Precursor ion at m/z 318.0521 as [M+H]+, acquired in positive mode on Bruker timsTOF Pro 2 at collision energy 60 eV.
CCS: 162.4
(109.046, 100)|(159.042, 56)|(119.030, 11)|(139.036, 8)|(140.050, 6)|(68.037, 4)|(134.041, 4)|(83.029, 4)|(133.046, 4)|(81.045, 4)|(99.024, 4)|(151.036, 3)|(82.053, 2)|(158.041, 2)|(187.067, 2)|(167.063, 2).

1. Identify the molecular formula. C12H10F3N3O2S
2. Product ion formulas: 159.042 C8H6F3+; 81.045 C4H5N2+
3. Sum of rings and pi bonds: 8
4. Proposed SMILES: O=S(=O)(Cc1ccccc1C(F)(F)F)Nc1cnccn1
